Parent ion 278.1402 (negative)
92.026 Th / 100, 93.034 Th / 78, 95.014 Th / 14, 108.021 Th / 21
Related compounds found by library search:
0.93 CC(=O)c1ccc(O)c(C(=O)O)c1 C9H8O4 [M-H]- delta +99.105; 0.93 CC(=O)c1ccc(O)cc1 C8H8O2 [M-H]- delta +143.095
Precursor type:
[M-H]-
Which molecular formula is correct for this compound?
C15H21NO4
The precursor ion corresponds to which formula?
C15H20NO4-
Major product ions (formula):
108.021 C6H4O2-, 93.034 C6H5O-, 92.026 C6H4O-
Which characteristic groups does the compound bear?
carboxylic acid, tertiary amine, benzene ring, morpholine
Translate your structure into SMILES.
OC(=O)c1cccc(OCCN2CCOCC2CC)c1
Which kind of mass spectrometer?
Orbitrap ID-X
Collision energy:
NCE 60%
